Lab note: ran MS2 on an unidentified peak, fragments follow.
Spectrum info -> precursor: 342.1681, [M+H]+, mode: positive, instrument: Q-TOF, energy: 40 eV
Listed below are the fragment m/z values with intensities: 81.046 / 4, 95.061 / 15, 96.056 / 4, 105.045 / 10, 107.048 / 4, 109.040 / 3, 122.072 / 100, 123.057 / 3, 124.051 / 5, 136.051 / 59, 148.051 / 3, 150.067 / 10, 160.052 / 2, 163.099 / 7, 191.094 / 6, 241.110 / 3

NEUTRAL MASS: 341.1600
PRECURSOR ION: C16H20N7O2+
FRAGMENTS: 136.051 C6H6N3O+, 122.072 C6H8N3+, 95.061 C5H7N2+
FORMULA: C16H19N7O2
RDBE: 11
GROUPS: amide; methoxy; aniline nitrogen; benzene ring; pyrazole
SMILES: Cn1nncc1CNc1[nH]nc(C)c1C(=O)Nc1ccccc1OC
